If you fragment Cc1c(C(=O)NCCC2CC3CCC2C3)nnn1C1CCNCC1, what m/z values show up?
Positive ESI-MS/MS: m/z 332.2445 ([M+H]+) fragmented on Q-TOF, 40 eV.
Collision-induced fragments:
[72.0806, 10](C4H10N+) [80.0496, 7](C5H6N+) [81.0696, 10](C6H9+) [82.0651, 47](C5H8N+) [84.0808, 100](C5H10N+) [94.0654, 7] [95.0858, 11](C7H11+) [100.0759, 31](C5H10NO+) [108.0811, 31](C7H10N+) [110.0968, 7](C7H12N+) [120.0818, 6](C8H10N+) [122.0969, 12](C8H12N+) [124.0763, 6] [127.1234, 7] [136.0762, 56](C8H10NO+) [137.1077, 12] [165.1025, 17] [178.1595, 7] [219.1871, 9] [221.1650, 17]
